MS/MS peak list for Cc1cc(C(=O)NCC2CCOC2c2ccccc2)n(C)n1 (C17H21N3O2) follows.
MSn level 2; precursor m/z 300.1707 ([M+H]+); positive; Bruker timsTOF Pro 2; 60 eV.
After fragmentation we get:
mz,intensity
77.039,6
81.044,9
91.055,17
95.061,8
97.076,16
123.056,100
128.063,14
152.082,6
CCS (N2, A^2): 171.4
